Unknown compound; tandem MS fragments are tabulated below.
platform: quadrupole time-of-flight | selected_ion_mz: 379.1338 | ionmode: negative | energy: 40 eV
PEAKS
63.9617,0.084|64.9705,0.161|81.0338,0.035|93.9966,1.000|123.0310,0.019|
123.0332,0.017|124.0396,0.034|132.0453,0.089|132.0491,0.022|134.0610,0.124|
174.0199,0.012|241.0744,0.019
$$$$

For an [M-H]- ion, the uncharged species has mass 379.1338 + 1.0073 = 380.1411 Da.
120 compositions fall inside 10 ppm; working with C18H24N2O5S (+1.3 ppm; RDBE 8).
So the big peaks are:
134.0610 C8H8NO-, loss of C10H15NO4S
132.0453 C8H6NO-, loss of C10H17NO4S
124.0396 C6H6NO2-, loss of C12H17NO3S
93.9966 CH4NO2S-, loss of C17H19NO3
81.0338 C5H5O-, loss of C13H18N2O4S
64.9705 HO2S-, loss of C18H22N2O3
63.9617 O2S-, loss of C18H23N2O3
For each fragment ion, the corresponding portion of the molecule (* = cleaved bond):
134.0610 *NCc1ccc(O*)cc1C
132.0453 *NCc1ccc(O*)cc1C
124.0396 *NC(=O)c1cc(*)oc1C
93.9966 *S(=O)(=O)NC
Hence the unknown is CCCOc1ccc(CNC(=O)c2cc(S(=O)(=O)NC)oc2C)c(C)c1, corresponding to C18H24N2O5S.
